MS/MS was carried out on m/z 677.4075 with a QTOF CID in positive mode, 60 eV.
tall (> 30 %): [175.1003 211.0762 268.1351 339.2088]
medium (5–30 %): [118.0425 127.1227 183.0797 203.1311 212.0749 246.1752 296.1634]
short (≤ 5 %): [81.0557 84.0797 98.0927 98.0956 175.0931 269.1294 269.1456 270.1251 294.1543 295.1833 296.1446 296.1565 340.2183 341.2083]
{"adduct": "[2M+H]+", "formula": "C21H26N2O2", "smiles": "CCN1CCCN(C(=O)c2ccc(COc3ccccc3)cc2)CC1"}
